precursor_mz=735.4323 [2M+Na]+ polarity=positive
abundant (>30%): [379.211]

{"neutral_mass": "356.2212", "formula": "C20H28N4O2", "fragments": "379.211 C20H28N4NaO2+", "instrument": "Bruker timsTOF Pro 2", "collision_energy": "40 eV", "ccs": "290.4"}
